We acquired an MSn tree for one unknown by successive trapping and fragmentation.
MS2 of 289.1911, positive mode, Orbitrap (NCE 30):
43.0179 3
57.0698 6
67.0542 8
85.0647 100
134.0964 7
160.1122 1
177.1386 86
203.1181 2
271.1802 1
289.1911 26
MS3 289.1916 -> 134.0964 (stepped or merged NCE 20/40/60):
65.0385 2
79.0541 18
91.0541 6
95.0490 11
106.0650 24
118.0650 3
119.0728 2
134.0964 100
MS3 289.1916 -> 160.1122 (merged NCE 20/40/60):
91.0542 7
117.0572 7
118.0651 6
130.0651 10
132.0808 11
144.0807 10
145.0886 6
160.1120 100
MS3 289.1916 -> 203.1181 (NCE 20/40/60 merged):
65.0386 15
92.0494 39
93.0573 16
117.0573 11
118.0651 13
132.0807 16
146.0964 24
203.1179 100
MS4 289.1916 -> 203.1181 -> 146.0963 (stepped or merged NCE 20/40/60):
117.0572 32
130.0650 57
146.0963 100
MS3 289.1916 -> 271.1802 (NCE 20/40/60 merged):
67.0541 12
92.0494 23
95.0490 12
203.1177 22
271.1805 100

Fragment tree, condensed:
C17H25N2O2+ -(C8H13NO2)-> C9H12N+
C17H25N2O2+ -(C6H11NO2)-> C11H14N+
C17H25N2O2+ -(C5H10O)-> C12H15N2O+ -(C2H3NO)-> C10H12N+
C17H25N2O2+ -(H2O)-> C17H23N2O+
{"adduct": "[M+H]+", "formula": "C17H24N2O2", "smiles": "O=C(C1CCCCO1)N1CCC(Cc2cccnc2)CC1"}
